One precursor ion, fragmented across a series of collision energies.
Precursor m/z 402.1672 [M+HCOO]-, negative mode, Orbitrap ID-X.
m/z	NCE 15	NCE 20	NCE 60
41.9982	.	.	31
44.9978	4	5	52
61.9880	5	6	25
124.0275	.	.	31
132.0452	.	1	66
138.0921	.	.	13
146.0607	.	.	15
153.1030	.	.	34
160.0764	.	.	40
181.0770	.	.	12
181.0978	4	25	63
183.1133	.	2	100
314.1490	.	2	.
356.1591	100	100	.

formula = C19H23N3O4
name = Protubonine A
smiles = CC(=O)N1c2ccccc2C2(O)CC3C(=O)NC(CC(C)C)C(=O)N3C12
